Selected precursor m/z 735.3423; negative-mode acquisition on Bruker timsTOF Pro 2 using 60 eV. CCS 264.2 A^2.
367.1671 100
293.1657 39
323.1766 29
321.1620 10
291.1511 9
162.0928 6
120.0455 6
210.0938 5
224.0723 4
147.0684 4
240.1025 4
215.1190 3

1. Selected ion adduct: [2M-H]-
2. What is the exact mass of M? 368.1736
3. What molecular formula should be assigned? C21H24N2O4
4. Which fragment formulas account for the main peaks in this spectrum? 367.1671 C21H23N2O4-, 323.1766 C20H23N2O2-, 293.1657 C19H21N2O-
5. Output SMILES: COc1ccc(CN2CCCN(C(=O)c3cccc(C(=O)O)c3)CC2)cc1
6. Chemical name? 3-{4-[(4-methoxyphenyl)methyl]-1,4-diazepane-1-carbonyl}benzoic acid
